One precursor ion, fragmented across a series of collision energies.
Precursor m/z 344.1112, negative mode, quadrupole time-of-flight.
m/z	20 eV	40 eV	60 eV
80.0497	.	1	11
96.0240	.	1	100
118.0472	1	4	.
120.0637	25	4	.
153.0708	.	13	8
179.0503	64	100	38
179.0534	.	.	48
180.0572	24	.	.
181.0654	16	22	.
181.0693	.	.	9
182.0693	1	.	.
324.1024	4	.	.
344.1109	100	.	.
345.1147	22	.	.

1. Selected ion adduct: [M-H]-
2. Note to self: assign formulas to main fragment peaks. 181.0654 C13H9O-, 179.0503 C13H7O-, 153.0708 C12H9-, 120.0637 C5H8F2N-, 80.0497 C5H6N-
3. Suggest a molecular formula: C19H17F2NO3
4. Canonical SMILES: c1(-c2ccccc2C(=O)O)ccccc1C(=O)N1CCCC(F)(F)C1
5. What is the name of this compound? 2'-(3,3-difluoropiperidine-1-carbonyl)-[1,1'-biphenyl]-2-carboxylic acid
